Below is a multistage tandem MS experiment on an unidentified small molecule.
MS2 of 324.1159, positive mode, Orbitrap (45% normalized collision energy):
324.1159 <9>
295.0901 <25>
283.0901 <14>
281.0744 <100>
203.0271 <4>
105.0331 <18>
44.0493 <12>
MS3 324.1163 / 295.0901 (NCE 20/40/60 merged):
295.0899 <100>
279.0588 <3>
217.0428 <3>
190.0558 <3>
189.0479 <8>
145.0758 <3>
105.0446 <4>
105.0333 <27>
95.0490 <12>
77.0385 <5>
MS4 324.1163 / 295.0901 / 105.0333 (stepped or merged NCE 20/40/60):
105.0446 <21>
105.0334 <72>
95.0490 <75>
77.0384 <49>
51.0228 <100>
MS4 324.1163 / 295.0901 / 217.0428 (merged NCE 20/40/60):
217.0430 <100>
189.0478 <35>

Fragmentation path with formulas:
C18H18N3OS+, minus CH3N gives C17H15N2OS+, minus C10H10N2S gives C7H5O+
C18H18N3OS+, minus CH3N gives C17H15N2OS+, minus C6H6 gives C11H9N2OS+
ADDUCT	[M+H]+
FORMULA	C18H17N3OS
SMILES	N1(C)CCc2nc(SCC(=O)c3ccccc3)c(C#N)cc2C1
